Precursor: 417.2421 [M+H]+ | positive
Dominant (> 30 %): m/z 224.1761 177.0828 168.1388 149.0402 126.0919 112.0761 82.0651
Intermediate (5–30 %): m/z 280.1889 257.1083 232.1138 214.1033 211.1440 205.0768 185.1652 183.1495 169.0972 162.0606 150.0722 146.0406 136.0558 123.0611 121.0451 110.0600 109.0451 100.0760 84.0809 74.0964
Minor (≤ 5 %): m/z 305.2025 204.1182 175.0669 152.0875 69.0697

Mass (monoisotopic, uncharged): 416.2336
Determine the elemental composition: C21H29FN6O2
Identify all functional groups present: amide, benzene ring, piperidine, aryl fluoride
Resolved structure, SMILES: N1(C(=O)C(Cc2ccc(F)cc2)n2nnnc2C)CCC(C(=O)N(C)C(C)C)CC1
Instrument: Bruker timsTOF Pro 2
Which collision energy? 40 eV
Collision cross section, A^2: 198.3
